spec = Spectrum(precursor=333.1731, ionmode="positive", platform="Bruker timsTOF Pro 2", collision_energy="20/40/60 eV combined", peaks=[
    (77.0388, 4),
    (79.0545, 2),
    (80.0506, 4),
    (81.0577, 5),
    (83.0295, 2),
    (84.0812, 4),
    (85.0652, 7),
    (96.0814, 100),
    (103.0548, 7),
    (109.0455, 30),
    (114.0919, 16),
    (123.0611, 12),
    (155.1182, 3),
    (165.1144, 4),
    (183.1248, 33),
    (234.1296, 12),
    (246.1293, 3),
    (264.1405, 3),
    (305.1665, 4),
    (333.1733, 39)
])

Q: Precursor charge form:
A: [M+H]+
Q: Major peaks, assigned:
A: 234.1296 C14H17FNO+, 123.0611 C8H8F+, 114.0919 C6H12NO+, 109.0455 C7H6F+, 96.0814 C6H10N+
Q: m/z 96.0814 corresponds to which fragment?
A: C6H10N+
Q: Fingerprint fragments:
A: 109.0455 = fluorobenzyl, 84.0812 = tetrahydropyridinium (piperidine type), 77.0388 = phenyl
Q: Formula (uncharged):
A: C17H21FN4O2
Q: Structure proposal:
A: O=C(CCc1ccc(F)cc1)N1CCCC(O)(Cn2ccnn2)C1
